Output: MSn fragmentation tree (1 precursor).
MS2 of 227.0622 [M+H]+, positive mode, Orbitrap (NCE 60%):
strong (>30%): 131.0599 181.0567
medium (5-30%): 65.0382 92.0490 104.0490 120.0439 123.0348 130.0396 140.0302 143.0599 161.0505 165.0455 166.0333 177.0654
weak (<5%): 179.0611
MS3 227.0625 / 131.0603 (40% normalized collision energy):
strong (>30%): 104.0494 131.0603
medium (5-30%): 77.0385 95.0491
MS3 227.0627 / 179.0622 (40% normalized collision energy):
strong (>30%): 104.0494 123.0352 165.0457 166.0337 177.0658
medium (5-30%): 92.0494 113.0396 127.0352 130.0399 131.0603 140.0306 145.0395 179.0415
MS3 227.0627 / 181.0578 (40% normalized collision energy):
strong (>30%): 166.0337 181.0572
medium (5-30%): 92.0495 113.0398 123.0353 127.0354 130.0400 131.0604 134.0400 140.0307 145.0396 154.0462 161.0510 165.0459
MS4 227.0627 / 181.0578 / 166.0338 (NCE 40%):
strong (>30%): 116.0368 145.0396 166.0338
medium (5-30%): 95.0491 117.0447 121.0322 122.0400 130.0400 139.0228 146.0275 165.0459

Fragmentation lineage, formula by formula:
C10H9F2N2O2+, minus C2H2F2O2 gives C8H7N2+
C10H9F2N2O2+, minus CH2O2 gives C9H7F2N2+, minus CH3 gives C8H4F2N2+
{"formula": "C10H8F2N2O2", "smiles": "Cn1c(C(F)(F)C(=O)O)nc2ccccc21"}
